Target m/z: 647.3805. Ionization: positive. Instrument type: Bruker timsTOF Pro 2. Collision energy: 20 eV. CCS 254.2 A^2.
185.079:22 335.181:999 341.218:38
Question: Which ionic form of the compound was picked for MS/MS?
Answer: [2M+Na]+
Question: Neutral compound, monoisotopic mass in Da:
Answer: 312.1950
Question: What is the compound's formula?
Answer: C18H24N4O
Question: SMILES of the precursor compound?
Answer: C(C)(C)(C)c1cc2n(n1)CCN(C(=O)CCc1ccccn1)C2
